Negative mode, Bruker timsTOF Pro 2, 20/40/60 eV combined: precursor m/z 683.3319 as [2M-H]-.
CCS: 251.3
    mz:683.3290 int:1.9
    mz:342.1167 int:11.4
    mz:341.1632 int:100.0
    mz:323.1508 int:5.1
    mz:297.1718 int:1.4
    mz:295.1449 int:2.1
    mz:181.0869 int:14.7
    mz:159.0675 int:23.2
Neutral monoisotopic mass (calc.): 342.1692
Which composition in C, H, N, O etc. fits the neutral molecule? C18H22N4O3
Label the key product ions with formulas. 341.1632 C18H21N4O3-, 323.1508 C18H19N4O2-, 181.0869 C10H13O3-, 159.0675 C8H7N4-
Unsaturation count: 10
Propose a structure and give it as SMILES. O=C(CC1(C(=O)O)CCCCCC1)Nc1cccc(-n2ccnn2)c1
Which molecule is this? 1-({[3-(1H-1,2,3-triazol-1-yl)phenyl]carbamoyl}methyl)cycloheptane-1-carboxylic acid
